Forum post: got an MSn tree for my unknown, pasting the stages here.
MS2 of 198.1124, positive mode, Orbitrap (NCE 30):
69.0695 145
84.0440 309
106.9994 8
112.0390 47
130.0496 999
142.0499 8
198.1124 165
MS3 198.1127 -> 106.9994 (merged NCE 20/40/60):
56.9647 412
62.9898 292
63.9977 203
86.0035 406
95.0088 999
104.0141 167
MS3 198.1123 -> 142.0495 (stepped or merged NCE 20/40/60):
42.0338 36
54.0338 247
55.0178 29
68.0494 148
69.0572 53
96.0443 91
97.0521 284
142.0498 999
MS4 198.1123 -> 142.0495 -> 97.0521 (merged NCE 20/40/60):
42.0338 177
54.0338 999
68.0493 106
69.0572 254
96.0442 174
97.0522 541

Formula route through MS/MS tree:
C10H16NO3+ -(C5H15O)-> C5HNO2+
C10H16NO3+ -(C4H8)-> C6H8NO3+ -(CHO2)-> C5H7NO+
1. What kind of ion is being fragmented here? [M+H]+
2. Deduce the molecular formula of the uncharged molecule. C10H15NO3
3. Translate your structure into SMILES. O=C(O)C1CC(=O)N(C2CCCC2)C1
